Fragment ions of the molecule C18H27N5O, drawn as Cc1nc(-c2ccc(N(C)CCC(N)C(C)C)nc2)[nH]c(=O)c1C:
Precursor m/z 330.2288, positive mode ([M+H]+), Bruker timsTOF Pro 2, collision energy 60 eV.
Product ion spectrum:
- 5-30%: 98.0606 / 103.0293 [C6H3N2+] / 134.0716 / 161.0826 / 202.0981 [C11H12N3O+]
- 30-100%: 146.0718 / 200.0827 [C11H10N3O+] / 243.1246 [C13H15N4O+]
